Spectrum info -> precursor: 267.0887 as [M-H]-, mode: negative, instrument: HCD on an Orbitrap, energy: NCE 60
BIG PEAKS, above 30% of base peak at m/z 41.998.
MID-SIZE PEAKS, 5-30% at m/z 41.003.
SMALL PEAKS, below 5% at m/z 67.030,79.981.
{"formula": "C14H12N4O2", "diagnostic_ions": "41.998 = cyanate", "smiles": "O=C(NCc1cnc[nH]1)c1cc(-c2ccccc2)no1"}
